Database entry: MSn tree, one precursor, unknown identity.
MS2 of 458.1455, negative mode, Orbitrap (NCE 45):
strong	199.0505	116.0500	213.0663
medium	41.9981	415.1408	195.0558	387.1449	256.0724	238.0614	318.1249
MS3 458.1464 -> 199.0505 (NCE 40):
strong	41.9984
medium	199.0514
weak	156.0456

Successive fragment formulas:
C24H20N5O5- -(C13H13N3O3)-> C11H7N2O2-
Q: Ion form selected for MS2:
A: [M-H]-
Q: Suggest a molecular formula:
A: C24H21N5O5
Q: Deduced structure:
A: CC1(c2cccc(CNC(=O)CN3C(=O)Cn4c(cc5ccccc54)C3=O)c2)NC(=O)NC1=O
